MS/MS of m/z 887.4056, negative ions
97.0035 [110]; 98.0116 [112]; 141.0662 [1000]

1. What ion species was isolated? [M-H]-
2. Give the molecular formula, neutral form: C49H54F2N8O6
3. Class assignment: Benzenoids / Fluorenes
4. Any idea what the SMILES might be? COC(=O)NC(C(=O)N1CC2(CC2)CC1c1ncc(-c2ccc3c(c2)C(F)(F)c2cc(-c4ccc5nc(C6C7CCC(C7)N6C(=O)C(NC(=O)OC)C(C)C)[nH]c5c4)ccc2-3)[nH]1)C(C)C
5. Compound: Ledipasvir
6. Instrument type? Orbitrap ID-X
7. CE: merged NCE 20/30/60
